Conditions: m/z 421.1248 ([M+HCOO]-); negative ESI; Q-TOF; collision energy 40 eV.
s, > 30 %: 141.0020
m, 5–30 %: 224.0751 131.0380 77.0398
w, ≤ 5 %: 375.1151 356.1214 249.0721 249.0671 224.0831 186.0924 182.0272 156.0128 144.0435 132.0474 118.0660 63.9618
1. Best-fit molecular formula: C19H21FN2O3S
2. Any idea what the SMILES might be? C(NC(=O)C1CCCN(S(=O)(=O)c2ccccc2)C1)c1ccccc1F
3. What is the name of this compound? 1-(benzenesulfonyl)-N-[(2-fluorophenyl)methyl]piperidine-3-carboxamide
